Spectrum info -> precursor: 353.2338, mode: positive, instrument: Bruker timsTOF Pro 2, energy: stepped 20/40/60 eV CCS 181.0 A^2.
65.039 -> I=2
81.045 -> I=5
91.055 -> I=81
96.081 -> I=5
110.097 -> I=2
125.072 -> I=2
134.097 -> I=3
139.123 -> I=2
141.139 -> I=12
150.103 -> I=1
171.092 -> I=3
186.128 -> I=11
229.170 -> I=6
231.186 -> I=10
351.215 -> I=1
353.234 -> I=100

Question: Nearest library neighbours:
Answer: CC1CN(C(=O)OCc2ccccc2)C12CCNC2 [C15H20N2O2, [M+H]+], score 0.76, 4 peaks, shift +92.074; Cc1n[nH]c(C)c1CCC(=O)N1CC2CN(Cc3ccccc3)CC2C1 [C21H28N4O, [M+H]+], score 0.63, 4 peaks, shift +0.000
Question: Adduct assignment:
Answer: [M+H]+
Question: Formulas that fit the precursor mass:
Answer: C13H30ClFN8 (-0.2 ppm), C21H28N4O (+0.6 ppm), C16H28F4N4 (+4.3 ppm), C11H29FN10S (-4.6 ppm), C21H33FOS (+8.3 ppm); 27 CHNOPSFCl formulas within 10 ppm
Question: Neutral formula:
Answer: C21H28N4O
Question: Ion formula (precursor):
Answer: C21H29N4O+
Question: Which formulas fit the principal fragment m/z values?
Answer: 186.128 C13H16N+, 141.139 C8H17N2+, 91.055 C7H7+
Question: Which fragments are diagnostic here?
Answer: 91.055 = benzyl/tropylium
Question: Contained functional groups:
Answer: amide; tertiary amine; benzene ring; pyrrolidine; pyrazole
Question: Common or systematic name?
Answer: 1-{5-benzyl-3a,6a-dimethyl-octahydropyrrolo[3,4-c]pyrrol-2-yl}-3-(1H-pyrazol-4-yl)propan-1-one
Question: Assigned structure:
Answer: CC12CN(Cc3ccccc3)CC1(C)CN(C(=O)CCc1cn[nH]c1)C2
